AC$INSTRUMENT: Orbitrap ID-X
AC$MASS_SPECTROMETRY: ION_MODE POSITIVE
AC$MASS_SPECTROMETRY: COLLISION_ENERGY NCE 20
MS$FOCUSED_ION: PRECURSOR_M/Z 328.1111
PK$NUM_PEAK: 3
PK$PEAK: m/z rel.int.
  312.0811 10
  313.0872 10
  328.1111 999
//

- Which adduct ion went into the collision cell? [M+H]+
- So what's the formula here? C17H17N3O2S
- Annotated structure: COc1ccc(-c2nnc(SC)n2-c2ccccc2)cc1OC
- Name: 3-(3,4-dimethoxyphenyl)-5-(methylsulfanyl)-4-phenyl-4H-1,2,4-triazole
